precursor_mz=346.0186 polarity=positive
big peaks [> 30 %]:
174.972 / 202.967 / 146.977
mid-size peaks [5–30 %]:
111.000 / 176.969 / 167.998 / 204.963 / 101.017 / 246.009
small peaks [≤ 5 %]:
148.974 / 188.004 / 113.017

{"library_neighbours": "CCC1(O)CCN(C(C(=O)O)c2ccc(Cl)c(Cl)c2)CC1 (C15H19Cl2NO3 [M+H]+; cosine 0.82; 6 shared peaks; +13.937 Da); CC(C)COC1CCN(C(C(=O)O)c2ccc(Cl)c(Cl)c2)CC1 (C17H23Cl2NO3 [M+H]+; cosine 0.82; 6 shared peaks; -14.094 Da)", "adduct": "[M+H]+", "formula": "C13H13Cl2N3O2S", "smiles": "Cc1nnc(CN(C)C(C(=O)O)c2ccc(Cl)c(Cl)c2)s1", "instrument": "Bruker timsTOF Pro 2", "collision_energy": "40 eV", "ccs": "174.0"}
